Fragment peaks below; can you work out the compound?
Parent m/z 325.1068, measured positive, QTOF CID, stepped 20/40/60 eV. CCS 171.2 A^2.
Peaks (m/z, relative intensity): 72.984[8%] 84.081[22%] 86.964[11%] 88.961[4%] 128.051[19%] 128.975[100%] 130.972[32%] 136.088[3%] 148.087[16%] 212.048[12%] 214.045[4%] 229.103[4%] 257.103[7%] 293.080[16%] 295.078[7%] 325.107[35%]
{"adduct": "[M+H]+", "formula": "C14H17ClN4O3", "smiles": "Clc1occc1C(=O)N1CCCCC1c1nc(COC)n[nH]1"}
